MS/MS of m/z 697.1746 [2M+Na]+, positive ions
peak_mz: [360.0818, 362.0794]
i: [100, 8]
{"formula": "C15H19N3O2S2", "instrument": "Bruker timsTOF Pro 2", "collision_energy": "20 eV", "ccs": "241.1"}
